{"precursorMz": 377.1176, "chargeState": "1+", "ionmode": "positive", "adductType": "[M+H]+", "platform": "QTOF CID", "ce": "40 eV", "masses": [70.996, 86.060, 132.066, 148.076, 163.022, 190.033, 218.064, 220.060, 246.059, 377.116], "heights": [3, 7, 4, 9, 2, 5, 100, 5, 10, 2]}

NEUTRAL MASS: 376.1093
CANDIDATE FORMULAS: C18H20N2O5S (+2.7 ppm), C14H11F3N10 (-4.5 ppm), C13H27Cl2N2O4P (+4.7 ppm), C11H20F3N4O5P (-5.4 ppm), C11H17FN8O4S (+6.8 ppm); 132 CHNOPSFCl formulas within 10 ppm
FORMULA: C18H20N2O5S
NAME: 4-{2-[2-(4-ethoxyphenyl)-1,3-thiazol-4-yl]acetyl}morpholine-2-carboxylic acid
SMILES: CCOc1ccc(-c2nc(CC(=O)N3CCOC(C(=O)O)C3)cs2)cc1
